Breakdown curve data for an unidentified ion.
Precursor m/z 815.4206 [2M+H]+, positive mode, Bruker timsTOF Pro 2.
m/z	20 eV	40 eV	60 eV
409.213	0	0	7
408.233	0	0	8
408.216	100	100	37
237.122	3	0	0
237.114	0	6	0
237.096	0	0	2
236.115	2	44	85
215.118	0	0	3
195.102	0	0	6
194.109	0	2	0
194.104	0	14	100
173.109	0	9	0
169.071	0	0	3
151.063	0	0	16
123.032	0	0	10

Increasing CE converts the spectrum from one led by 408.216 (C21H26N7O2+) to one led by 194.104 (C8H12N5O+).
Main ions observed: 408.216 C21H26N7O2+; 236.115 C10H14N5O2+; 194.104 C8H12N5O+; 151.063 C6H7N4O+; 123.032 C4H3N4O+
Neutral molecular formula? C21H25N7O2
Give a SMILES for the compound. Cc1nn(-c2ccccc2)c(C)c1C1COCCN1C(=O)c1nc2n(n1)CCCN2
